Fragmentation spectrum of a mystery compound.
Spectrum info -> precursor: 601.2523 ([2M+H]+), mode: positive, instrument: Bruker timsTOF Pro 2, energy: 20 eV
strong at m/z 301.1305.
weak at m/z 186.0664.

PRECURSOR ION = C30H33N8O6+
FRAGMENTS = 301.1305 C15H17N4O3+
FORMULA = C15H16N4O3
SMILES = Cc1nnc(-c2ccc(C(=O)N3CCC(C(=O)O)C3)cc2)[nH]1
NAME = 1-[4-(5-methyl-4H-1,2,4-triazol-3-yl)benzoyl]pyrrolidine-3-carboxylic acid
